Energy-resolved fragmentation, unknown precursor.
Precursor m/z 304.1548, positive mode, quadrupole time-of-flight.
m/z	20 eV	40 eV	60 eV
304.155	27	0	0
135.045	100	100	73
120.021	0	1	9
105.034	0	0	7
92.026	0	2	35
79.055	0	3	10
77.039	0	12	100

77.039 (C6H5+) becomes the base peak at high energy, while 135.045 (C8H7O2+) holds that role at low energy.
- Precursor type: [M+H]+
- What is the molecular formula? C17H21NO4
- Can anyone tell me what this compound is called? 1-(2-methoxybenzoyl)-octahydro-1H-cyclopenta[b]pyridine-4-carboxylic acid
- SMILES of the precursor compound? COc1ccccc1C(=O)N1CCC(C(=O)O)C2CCCC21
